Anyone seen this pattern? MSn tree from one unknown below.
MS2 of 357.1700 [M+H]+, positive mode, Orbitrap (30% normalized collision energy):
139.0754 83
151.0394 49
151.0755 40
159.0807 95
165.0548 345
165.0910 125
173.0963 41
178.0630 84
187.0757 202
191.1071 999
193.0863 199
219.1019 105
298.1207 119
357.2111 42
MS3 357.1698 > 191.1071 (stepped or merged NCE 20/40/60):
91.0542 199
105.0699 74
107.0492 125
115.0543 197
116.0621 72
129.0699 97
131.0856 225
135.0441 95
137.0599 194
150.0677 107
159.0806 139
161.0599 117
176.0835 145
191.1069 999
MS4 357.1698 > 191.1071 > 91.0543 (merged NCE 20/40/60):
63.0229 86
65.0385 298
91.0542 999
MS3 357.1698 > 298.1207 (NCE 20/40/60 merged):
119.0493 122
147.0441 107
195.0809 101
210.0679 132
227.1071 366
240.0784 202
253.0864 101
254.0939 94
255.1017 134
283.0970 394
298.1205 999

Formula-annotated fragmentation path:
C21H25O5+ -(C9H10O3)-> C12H15O2+ -(C5H8O2)-> C7H7+
C21H25O5+ -(C3H7O)-> C18H18O4+
1. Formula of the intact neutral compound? C21H24O5
2. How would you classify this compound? Phenylpropanoids and polyketides / Stilbenes
3. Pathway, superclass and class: Shikimates and Phenylpropanoids / Lignans
4. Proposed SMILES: C=CCc1cc(OC)c(O)c(C(C)C(=O)c2ccc(OC)c(OC)c2)c1
5. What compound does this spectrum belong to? Carinatone
6. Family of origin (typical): Myristicaceae
